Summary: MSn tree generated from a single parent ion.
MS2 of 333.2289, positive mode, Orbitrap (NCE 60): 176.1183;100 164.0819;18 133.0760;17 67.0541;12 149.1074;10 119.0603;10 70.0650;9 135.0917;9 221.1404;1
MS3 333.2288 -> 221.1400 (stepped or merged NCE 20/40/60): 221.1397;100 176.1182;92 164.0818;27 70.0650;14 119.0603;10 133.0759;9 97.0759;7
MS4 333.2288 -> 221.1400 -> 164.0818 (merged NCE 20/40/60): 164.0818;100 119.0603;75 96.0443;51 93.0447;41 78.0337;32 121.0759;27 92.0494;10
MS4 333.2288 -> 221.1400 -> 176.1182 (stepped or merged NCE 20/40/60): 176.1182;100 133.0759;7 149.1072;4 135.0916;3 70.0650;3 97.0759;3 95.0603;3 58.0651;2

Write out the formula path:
C18H29N4O2+ -(C7H12O)-> C11H17N4O+ -(C3H7N)-> C8H10N3O+
C18H29N4O2+ -(C7H12O)-> C11H17N4O+ -(CH3NO)-> C10H14N3+
1. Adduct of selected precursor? [M+H]+
2. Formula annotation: C18H28N4O2
3. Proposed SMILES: CN1CCN(c2cccc(C(=O)NCC3(C)CCCCO3)n2)CC1
